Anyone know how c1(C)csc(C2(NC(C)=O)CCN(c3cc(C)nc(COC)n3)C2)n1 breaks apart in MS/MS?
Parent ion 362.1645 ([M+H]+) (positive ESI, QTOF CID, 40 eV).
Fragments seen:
303.128 (1.00) "C15H19N4OS+", 271.101 (0.77) "C14H15N4S+", 165.049 (0.29) "C8H9N2S+", 362.165 (0.25) "C17H24N5O2S+", 263.150 (0.15) "C13H19N4O2+", 270.094 (0.15), 230.075 (0.15), 189.048 (0.13) "C10H9N2S+", 107.060 (0.11) "C6H7N2+", 172.088 (0.11) "C10H10N3+", 209.075 (0.10) "C10H13N2OS+", 138.038 (0.09) "C7H8NS+", 305.127 (0.08), 166.098 (0.07) "C8H12N3O+", 273.101 (0.07), 320.154 (0.06) "C15H22N5OS+", 100.022 (0.06) "C4H6NS+", 221.139 (0.05) "C11H17N4O+", 150.038 (0.05) "C8H8NS+", 203.064 (0.05).
Collision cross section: 191.0
